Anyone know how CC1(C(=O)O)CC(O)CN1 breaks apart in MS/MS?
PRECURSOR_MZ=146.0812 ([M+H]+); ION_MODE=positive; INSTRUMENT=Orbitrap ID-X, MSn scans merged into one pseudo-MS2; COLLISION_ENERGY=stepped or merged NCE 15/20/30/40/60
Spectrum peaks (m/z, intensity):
42.0337 5
55.0541 9
67.0415 18
82.0649 75
100.0754 100
146.0808 80
